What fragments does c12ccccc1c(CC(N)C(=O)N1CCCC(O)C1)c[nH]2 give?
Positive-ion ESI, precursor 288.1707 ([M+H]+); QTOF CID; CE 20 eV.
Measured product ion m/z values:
{"mz_array": [84.081,100.076,102.092,128.071,130.065,132.081,157.098,159.092,170.061,243.149,271.145,288.171], "intensity_array": [13,12,30,42,3,11,20,49,12,7,100,24], "ion": ["C5H10N+","C5H10NO+","C5H12NO+","C6H10NO2+","C9H8N+","C9H10N+","C7H13N2O2+","C10H11N2+","C11H8NO+","C15H19N2O+","C16H19N2O2+","C16H22N3O2+"]}
Collision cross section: 170.5
